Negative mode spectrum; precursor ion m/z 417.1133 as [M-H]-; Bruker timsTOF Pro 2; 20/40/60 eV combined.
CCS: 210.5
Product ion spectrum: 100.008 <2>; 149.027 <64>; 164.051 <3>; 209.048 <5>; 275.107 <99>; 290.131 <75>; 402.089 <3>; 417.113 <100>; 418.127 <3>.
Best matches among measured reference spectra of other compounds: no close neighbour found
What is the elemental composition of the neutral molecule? C20H20ClFN4O3
Fragment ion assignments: 402.089 C19H16ClFN4O3-; 290.131 C15H17FN3O2-; 164.051 C9H7FNO-
What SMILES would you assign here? COc1ccc(F)c2[nH]c(C(=O)NC3CCN(C(=O)c4cc(Cl)c[nH]4)CC3)cc12
